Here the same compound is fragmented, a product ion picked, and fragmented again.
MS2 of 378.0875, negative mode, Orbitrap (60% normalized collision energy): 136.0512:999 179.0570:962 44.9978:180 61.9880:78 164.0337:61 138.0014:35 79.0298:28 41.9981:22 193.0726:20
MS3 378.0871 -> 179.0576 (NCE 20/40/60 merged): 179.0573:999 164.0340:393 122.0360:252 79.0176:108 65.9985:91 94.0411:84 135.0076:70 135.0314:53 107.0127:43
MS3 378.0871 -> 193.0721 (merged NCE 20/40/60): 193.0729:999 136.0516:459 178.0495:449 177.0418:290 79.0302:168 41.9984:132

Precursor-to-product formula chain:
C15H16N5O5S- -(C8H9NO3S)-> C7H7N4O2-
C15H16N5O5S- -(C7H7NO3S)-> C8H9N4O2-
Question: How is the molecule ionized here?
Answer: [M+HCOO]-
Question: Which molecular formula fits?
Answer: C14H15N5O3S
Question: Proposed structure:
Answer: Cn1c(=O)c2c(ncn2CC(=O)NCc2ccsc2)n(C)c1=O
